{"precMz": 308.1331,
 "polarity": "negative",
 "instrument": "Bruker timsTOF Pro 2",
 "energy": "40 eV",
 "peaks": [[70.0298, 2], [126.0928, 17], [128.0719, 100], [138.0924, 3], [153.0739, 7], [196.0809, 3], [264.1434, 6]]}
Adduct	[M-H]-
Formula	C16H23NO3S
Fragments	264.1434 C15H22NOS-; 153.0739 C9H13S-; 128.0719 C6H10NO2-; 126.0928 C7H12NO-
Smiles	Cc1cc(CCCC(=O)N2CCCC(C(=O)O)C2)c(C)s1
